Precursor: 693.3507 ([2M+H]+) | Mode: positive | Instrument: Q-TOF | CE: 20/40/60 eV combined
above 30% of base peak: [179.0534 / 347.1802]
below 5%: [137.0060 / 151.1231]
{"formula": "C19H26N2O2S", "fragments": "179.0534 C10H11OS+", "rdbe": "8", "groups": "amide, lactam, thioether, benzene ring, piperidine", "name": "1-{1-[4-(propylsulfanyl)benzoyl]piperidin-4-yl}pyrrolidin-2-one", "smiles": "CCCSc1ccc(C(=O)N2CCC(N3CCCC3=O)CC2)cc1"}
